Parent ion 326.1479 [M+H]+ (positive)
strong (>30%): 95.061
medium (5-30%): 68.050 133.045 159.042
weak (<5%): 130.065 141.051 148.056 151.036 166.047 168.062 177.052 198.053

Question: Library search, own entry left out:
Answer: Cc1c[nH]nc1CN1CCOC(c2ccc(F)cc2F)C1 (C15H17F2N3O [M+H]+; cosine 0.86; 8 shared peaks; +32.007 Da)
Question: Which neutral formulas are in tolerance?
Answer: C8H20ClF4N7 (+0.4 ppm), C12H24ClN3O5 (+0.5 ppm), C16H18F3N3O (+1.3 ppm), C13H28ClN3S2 (-2.1 ppm); 37 CHNOPSFCl formulas within 10 ppm
Question: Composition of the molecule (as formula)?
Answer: C16H18F3N3O
Question: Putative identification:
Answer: 4-[(4-methyl-1H-pyrazol-3-yl)methyl]-2-[3-(trifluoromethyl)phenyl]morpholine
Question: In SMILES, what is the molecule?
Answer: Cc1c[nH]nc1CN1CCOC(c2cccc(C(F)(F)F)c2)C1
Question: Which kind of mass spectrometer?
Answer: Bruker timsTOF Pro 2
Question: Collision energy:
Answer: 60 eV
Question: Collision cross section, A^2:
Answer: 178.4
